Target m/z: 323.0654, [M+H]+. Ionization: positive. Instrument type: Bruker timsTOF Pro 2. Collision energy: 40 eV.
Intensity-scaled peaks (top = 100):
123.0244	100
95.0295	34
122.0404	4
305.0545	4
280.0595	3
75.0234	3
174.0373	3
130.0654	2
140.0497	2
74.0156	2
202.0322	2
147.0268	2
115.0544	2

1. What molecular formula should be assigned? C18H11FN2OS
2. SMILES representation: c1cc(F)ccc1C(=O)Nc1sc(-c2ccccc2)cc1C#N
